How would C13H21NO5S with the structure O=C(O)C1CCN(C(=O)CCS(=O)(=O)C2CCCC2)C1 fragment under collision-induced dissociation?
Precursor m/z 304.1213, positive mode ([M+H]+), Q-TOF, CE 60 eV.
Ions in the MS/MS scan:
strong (30-100%): 98.0613 [C5H8NO+], 102.9863 [C3H3O2S+], 116.0713 [C5H10NO2+]
medium (5-30%): 69.0712 [C5H9+], 70.0663 [C4H8N+], 72.0087, 74.9911 [C2H3OS+], 82.0308, 86.0077, 99.0445 [C5H7O2+], 108.0810 [C7H10N+], 114.0552 [C5H8NO2+], 120.9973 [C3H5O3S+], 124.0400 [C6H6NO2+], 126.0910 [C7H12NO+], 142.0527, 170.0795 [C8H12NO3+]
weak (0-5%): 138.0556 [C7H8NO2+]
